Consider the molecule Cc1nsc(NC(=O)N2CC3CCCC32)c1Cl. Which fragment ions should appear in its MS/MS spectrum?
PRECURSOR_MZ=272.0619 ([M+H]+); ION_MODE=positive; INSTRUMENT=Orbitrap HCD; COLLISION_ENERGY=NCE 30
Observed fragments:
strong (>30%): 81.070 [C6H9+] 98.096 [C6H12N+] 148.993 [C4H6ClN2S+] 174.973 [C5H4ClN2OS+] 272.062 [C11H15ClN3OS+]
medium (5-30%): 79.054 [C6H7+] 80.049 [C5H6N+] 124.076 [C7H10NO+] 203.999 [C6H7ClN3OS+]
weak (<5%): 96.081 [C6H10N+]
